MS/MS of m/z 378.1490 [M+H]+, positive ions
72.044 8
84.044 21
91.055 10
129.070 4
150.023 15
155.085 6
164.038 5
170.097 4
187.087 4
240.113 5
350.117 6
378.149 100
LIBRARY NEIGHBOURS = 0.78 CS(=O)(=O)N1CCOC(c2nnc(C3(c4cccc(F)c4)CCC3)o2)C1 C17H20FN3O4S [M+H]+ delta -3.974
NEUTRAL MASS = 377.1409
CANDIDATE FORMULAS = C12H29Cl2N5O2S (-0.5 ppm), C18H23N3O4S (+2.1 ppm), C14H19N9O2S (+9.2 ppm), C10H24FN5O7S (+9.7 ppm); 99 CHNOPSFCl formulas within 10 ppm
FORMULA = C18H23N3O4S
NEUTRAL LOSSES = C2H4 (ethylene) to 350.117
DIAGNOSTIC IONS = 91.055 = benzyl/tropylium
GROUPS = sulfonamide; benzene ring; morpholine
SMILES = CS(=O)(=O)N1CCOC(c2nnc(C3(Cc4ccccc4)CCC3)o2)C1
INSTRUMENT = Bruker timsTOF Pro 2
COLLISION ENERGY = stepped 20/40/60 eV
CCS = 181.1
